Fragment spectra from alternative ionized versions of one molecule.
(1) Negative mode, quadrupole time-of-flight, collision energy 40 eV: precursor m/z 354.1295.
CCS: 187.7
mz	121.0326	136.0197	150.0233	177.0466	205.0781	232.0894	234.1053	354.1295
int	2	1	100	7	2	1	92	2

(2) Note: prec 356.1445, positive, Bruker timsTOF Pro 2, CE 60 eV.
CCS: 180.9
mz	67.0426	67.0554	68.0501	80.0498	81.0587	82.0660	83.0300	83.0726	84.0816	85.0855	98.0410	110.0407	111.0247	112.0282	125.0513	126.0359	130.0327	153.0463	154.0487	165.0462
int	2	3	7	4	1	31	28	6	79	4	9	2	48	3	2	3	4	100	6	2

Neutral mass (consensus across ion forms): 355.1368 from 354.1295 as [M-H]-, 355.1372 from 356.1445 as [M+H]+
formula: C16H22FN3O3S
fragments: from the [M-H]- precursor, 234.1053 C12H13FN3O-; 177.0466 C9H6FN2O-
smiles: CC(C)CS(=O)(=O)N1CCC(Nc2nc3cc(F)ccc3o2)CC1
name: 5-fluoro-N-[1-(2-methylpropanesulfonyl)piperidin-4-yl]-1,3-benzoxazol-2-amine
